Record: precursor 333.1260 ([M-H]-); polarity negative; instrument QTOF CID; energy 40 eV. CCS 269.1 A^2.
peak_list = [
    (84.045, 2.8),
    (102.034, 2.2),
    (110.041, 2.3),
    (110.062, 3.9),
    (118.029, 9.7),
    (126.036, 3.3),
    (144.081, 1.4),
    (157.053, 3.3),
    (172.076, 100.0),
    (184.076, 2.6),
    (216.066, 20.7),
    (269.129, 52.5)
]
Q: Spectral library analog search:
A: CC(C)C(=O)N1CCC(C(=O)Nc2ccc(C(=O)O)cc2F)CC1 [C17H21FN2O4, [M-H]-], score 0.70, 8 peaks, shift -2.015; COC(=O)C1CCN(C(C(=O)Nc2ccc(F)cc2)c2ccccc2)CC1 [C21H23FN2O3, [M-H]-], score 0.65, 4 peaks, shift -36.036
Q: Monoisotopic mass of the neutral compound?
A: 334.1329
Q: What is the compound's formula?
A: C17H19FN2O4
Q: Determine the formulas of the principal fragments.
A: 269.129 C16H17N2O2-, 216.066 C12H10NO3-, 172.076 C11H10NO-
Q: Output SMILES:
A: O=C(Nc1ccc(C(=O)O)cc1F)C1CCCN(C(=O)C2CC2)C1
